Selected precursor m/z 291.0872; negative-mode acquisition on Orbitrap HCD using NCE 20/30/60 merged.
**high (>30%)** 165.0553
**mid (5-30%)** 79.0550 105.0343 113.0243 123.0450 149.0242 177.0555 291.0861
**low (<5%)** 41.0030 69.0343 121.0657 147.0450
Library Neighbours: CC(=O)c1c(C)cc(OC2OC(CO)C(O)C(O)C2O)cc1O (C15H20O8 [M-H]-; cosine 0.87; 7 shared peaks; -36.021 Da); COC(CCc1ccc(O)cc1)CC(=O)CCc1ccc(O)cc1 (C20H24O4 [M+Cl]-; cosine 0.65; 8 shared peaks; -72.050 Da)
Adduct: [M-H]-
Formula: C15H16O6
Fragments: 177.0555 C10H9O3-, 165.0553 C9H9O3-, 149.0242 C8H5O3-, 123.0450 C7H7O2-, 113.0243 C5H5O3-
Class: Organic oxygen compounds > Organooxygen compounds > Carbonyl compounds
Np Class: Polyketides / Phloroglucinols / Dimeric phloroglucinols
Groups: lactone, ketone, phenol, benzene ring
Smiles: CC(=O)c1cc(C)c(O)c(CC2=C(O)C(C)OC2=O)c1O
Name: Peniphenone D
